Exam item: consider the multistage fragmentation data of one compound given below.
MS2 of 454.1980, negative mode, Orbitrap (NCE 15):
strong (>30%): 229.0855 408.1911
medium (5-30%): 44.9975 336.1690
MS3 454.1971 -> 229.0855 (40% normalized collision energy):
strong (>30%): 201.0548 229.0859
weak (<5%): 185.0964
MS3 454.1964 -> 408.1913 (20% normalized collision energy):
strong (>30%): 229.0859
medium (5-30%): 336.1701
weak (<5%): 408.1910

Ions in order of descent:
C24H28N3O6- -(CH2O2)-> C23H26N3O4-
1. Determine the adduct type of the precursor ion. [M+HCOO]-
2. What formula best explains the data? C23H27N3O4
3. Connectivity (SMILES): Cc1c(OC(C)C(=O)NCCCn2ccnc2)ccc2c3c(c(=O)oc12)CCCC3
